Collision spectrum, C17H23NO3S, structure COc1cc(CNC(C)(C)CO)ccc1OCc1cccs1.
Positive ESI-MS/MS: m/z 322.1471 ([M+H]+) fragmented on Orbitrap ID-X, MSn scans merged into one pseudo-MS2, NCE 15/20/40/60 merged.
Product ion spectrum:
strong (>30%): 97.0105 53.0385
medium (5-30%): 44.9793 233.0631
weak (<5%): 68.9793 201.0368
